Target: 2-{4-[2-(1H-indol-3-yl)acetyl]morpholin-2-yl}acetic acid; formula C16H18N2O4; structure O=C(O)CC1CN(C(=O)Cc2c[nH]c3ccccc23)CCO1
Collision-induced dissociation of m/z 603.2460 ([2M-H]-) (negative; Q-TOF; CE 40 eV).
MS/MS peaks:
mz	int	ion
144.0669	193	C6H10NO3-
156.0453	29	C10H6NO-
174.0555	39
257.1292	156	C15H17N2O2-
301.1189	999	C16H17N2O4-
CCS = 239.3
